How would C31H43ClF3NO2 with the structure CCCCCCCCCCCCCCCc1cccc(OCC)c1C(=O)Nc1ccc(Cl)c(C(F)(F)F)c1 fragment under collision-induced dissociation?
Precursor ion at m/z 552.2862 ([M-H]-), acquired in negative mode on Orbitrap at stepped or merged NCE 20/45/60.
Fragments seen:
strong (>30%): 193.999 524.253 552.284
medium (5-30%): 219.978 303.268
weak (<5%): 112.985 199.971
